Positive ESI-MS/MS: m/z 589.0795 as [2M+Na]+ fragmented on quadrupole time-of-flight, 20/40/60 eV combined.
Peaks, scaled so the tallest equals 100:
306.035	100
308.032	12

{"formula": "C11H13N3O2S2"}
